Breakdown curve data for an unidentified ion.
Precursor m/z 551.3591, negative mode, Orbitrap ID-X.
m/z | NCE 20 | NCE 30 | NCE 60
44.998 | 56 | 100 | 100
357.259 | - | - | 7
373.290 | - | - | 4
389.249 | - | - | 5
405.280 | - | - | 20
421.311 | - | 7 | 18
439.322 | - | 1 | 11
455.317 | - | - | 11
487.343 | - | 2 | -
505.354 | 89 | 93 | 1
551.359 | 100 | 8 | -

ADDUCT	[M+HCOO]-
FRAGMENTS	505.354 C30H49O6-, 455.317 C29H43O4-, 439.322 C29H43O3-, 421.311 C29H41O2-, 405.280 C28H37O2-
FORMULA	C30H50O6
CLASS	Prenol lipids
NP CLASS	Terpenoids / Triterpenoids / Oleanane triterpenoids
SMILES	CC1(C)CC2C3=CCC4C5(C)CCC(O)C(C)(CO)C5CCC4(C)C3(C)CC(O)C2(CO)C(O)C1O
